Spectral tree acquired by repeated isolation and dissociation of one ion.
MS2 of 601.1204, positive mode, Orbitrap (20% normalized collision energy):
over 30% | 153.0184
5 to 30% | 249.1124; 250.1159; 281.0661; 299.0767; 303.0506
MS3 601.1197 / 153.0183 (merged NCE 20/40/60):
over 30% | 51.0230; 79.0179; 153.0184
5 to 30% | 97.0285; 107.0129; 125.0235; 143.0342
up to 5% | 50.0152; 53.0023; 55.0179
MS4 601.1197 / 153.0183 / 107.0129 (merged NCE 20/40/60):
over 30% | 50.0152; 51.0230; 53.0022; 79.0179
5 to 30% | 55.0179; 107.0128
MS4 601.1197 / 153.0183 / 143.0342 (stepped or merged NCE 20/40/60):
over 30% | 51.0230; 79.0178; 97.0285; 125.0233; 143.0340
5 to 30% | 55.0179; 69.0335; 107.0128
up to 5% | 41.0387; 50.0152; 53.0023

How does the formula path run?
C28H25O15+, minus C21H20O11 gives C7H5O4+, minus CH2O2 gives C6H3O2+
Which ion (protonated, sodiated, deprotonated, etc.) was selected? [M+H]+
Chemical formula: C28H24O15
Compound: 3''-Galloylquercitrin
Deduced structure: CC1OC(Oc2c(-c3ccc(O)c(O)c3)oc3cc(O)cc(O)c3c2=O)C(O)C(OC(=O)c2cc(O)c(O)c(O)c2)C1O
